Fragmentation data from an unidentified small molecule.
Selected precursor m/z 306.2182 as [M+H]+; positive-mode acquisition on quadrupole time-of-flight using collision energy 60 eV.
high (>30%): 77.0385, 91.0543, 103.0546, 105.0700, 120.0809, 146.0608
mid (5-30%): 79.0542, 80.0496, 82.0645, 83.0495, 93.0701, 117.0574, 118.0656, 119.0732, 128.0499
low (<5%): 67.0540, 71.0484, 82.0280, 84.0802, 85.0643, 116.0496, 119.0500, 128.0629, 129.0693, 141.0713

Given [M+H]+, one obtains M = 306.2182 - 1.0073 = 305.2109 Da.
Even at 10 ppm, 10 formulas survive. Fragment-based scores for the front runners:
C17H27N3O2 +2.0 ppm, 95%
C10H24FN9O +7.0 ppm, 22%
C12H25F2N7 -9.9 ppm, 20%
Fragment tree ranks C17H27N3O2 first (+2.0 ppm, RDBE 6).
Key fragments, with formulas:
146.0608 C9H8NO+, loss of C8H20N2O
120.0809 C8H10N+, loss of C9H18N2O2
105.0700 C8H9+, loss of C9H19N3O2
103.0546 C8H7+, loss of C9H21N3O2
91.0543 C7H7+, loss of C10H21N3O2; benzyl/tropylium
79.0542 C6H7+, loss of C11H21N3O2
77.0385 C6H5+, loss of C11H23N3O2; phenyl
Observed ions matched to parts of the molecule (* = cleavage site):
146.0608 *Cc1cccc(CNC(*)=O)c1
105.0700 *Cc1cccc(C*)c1
103.0546 *Cc1cccc(C*)c1
79.0542 *c1cccc(*)c1
All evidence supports C17H27N3O2 with the connectivity CCN(C)Cc1cccc(CNC(=O)NCC2CCCO2)c1.
